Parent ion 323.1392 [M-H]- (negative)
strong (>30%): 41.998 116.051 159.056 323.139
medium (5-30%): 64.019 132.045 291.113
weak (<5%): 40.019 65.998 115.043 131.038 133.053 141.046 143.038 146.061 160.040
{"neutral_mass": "324.1474", "formula": "C19H20N2O3", "diagnostic_ions": "41.998 = cyanate", "rdbe": "11", "smiles": "c1(OC)cccc(C(CNC(=O)c2cc3ccccc3[nH]2)OC)c1", "instrument": "Orbitrap ID-X, MSn scans merged into one pseudo-MS2", "collision_energy": "merged NCE 20/30/40/60"}
